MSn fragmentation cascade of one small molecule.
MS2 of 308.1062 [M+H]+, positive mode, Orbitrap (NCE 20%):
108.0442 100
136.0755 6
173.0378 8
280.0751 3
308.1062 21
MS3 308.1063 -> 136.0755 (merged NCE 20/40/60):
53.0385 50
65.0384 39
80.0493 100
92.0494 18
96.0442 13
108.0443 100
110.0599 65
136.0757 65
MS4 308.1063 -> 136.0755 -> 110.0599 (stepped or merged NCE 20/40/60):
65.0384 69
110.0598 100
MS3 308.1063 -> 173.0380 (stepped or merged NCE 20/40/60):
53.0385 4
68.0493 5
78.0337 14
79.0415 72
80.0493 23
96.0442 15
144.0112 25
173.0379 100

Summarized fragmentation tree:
C14H18N3O3S+ -(C6H8N2O2S)-> C8H10NO+ -(C2H2)-> C6H8NO+
C14H18N3O3S+ -(C8H9NO)-> C6H9N2O2S+
Q: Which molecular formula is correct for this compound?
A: C14H17N3O3S
Q: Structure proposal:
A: CCOc1ncccc1CN(C)S(=O)(=O)c1cccnc1
Q: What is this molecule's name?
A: N-[(2-ETHOXYPYRIDIN-3-YL)METHYL]-N-METHYLPYRIDINE-3-SULFONAMIDE
